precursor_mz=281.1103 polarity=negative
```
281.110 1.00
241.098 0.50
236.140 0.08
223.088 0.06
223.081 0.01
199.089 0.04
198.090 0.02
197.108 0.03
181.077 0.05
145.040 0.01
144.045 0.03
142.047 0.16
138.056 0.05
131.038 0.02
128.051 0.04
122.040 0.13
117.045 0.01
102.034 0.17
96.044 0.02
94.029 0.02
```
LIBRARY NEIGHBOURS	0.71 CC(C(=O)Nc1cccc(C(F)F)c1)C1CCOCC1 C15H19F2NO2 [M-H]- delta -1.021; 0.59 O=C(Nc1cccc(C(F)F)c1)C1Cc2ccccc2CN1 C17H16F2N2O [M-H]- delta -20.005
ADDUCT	[M-H]-
FORMULA	C14H16F2N2O2
FRAGMENTS	241.098 C14H13N2O2-; 223.088 C14H11N2O-; 197.108 C13H13N2-; 142.047 C7H6F2N-; 138.056 C7H8NO2-; 128.051 C9H6N-; 122.040 C7H5FN-; 102.034 C7H4N-
SMILES	CC1(C(=O)Nc2ccccc2C(F)F)CCNC(=O)C1
NAME	N-[2-(difluoromethyl)phenyl]-4-methyl-2-oxopiperidine-4-carboxamide
INSTRUMENT	Bruker timsTOF Pro 2
COLLISION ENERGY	20/40/60 eV combined
CCS	171.3
